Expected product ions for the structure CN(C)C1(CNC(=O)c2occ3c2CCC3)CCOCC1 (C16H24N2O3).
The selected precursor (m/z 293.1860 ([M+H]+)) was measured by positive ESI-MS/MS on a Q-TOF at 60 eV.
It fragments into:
masses: [77.039, 79.054, 97.065, 107.049, 135.045]
heights: [39, 10, 4, 3, 100]
ion: ["C6H5+", "C6H7+", "C6H9O+", "C7H7O+", "C8H7O2+"]
CCS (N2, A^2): 171.5
